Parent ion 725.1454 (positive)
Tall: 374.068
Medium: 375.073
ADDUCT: [2M+Na]+
FORMULA: C16H15ClFN3O3
INSTRUMENT: Bruker timsTOF Pro 2
COLLISION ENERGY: 20 eV
CCS: 268.1
